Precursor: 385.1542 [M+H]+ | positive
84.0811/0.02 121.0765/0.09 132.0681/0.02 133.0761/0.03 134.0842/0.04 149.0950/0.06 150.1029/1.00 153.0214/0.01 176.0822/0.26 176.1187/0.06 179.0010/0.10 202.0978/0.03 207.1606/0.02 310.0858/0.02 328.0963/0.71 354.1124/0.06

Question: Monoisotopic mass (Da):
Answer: 384.1465
Question: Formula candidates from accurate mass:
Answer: C17H30Cl2O5 (-0.3 ppm), C19H21ClN6O (+1.0 ppm), C11H25ClN8O3S (+2.7 ppm), C17H25FN4OS2 (+4.0 ppm), C20H16N8O (+5.8 ppm); 118 CHNOPSFCl formulas within 10 ppm
Question: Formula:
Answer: C19H21ClN6O
Question: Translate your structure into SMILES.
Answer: CN1CCN(c2cc(CNC(=O)c3n[nH]c4ccc(Cl)cc34)ccn2)CC1
Question: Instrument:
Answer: Bruker timsTOF Pro 2
Question: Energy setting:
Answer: 40 eV
Question: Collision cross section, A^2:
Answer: 198.4
